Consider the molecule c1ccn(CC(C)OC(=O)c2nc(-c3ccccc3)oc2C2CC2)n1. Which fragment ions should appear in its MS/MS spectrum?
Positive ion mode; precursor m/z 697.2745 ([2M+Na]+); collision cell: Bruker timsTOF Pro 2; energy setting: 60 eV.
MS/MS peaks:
# Product m/z|I(rel)|Ion
360.132|100|C19H19N3NaO3+
252.064|36|C13H11NNaO3+
208.075|4|C14H10NO+
109.076|25|C6H9N2+
CCS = 243.6
